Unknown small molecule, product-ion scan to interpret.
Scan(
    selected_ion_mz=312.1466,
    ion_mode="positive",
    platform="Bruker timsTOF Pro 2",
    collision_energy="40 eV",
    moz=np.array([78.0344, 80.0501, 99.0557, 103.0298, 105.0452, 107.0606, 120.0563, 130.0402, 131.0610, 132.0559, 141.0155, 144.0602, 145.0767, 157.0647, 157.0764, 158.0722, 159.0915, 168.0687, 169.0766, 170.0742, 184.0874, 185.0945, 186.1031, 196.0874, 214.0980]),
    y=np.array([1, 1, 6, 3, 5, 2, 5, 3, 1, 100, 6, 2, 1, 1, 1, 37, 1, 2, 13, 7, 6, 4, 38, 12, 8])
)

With [M+H]+ as the ion type, we get M = 312.1466 - 1.0073 = 311.1393.
Q: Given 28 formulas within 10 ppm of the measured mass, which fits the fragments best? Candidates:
C13H18FN5O3 -0.1 ppm, 82%
C16H17N5O2 +3.5 ppm, 97%
C13H21N5O2S -7.3 ppm, 90%
C11H15F2N9 -8.1 ppm, 92%
C21H17N3 -9.4 ppm, 89%
Looks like C16H17N5O2 is the answer: fragments fit, +3.5 ppm, RDBE 11.
Can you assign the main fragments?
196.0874 C12H10N3+, loss of C4H8N2O2
186.1031 C11H12N3+, loss of C5H6N2O2
169.0766 C11H9N2+, loss of C5H9N3O2
158.0722 C9H8N3+, loss of C7H10N2O2
132.0559 C7H6N3+, loss of C9H12N2O2
Substructure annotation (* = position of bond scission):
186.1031 *C1CCN(c2ncccc2C#N)CC1
The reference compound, Cc1cc(NC(=O)C2CCN(c3ncccc3C#N)CC2)no1, has the formula C16H17N5O2.
Isomers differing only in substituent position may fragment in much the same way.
